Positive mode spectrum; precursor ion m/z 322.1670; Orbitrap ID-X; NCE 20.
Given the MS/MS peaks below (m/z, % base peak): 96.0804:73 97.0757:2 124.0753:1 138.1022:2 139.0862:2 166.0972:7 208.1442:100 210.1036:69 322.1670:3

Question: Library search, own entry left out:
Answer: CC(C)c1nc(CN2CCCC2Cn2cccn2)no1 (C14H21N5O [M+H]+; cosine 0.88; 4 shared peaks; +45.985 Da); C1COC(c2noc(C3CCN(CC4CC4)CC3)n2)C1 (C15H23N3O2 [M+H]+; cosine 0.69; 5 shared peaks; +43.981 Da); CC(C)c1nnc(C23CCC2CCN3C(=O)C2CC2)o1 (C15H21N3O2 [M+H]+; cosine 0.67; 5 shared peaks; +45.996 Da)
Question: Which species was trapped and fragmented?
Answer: [M+H]+
Question: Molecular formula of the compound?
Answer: C15H20FN5O2
Question: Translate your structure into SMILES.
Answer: CC(C)c1noc(CN2CCC(Oc3ncc(F)cn3)CC2)n1
